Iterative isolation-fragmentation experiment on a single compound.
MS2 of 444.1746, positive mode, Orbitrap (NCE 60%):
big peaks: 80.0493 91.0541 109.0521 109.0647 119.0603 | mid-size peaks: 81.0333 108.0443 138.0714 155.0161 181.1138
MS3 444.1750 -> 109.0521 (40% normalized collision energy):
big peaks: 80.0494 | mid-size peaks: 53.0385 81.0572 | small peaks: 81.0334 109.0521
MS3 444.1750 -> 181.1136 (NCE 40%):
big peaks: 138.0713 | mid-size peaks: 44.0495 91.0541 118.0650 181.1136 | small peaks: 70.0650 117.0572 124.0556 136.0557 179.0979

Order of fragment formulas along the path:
C23H27FN3O3S+ -(C17H20FN2O2S)-> C6H7NO+
C23H27FN3O3S+ -(C13H13NO3S)-> C10H14FN2+
- What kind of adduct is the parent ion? [M+H]+
- Top-ranked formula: C23H26FN3O3S
- Resolved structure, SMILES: C(CNS(=O)(=O)c1ccc(C)cc1)(c1ccco1)N1CCN(c2ccccc2F)CC1
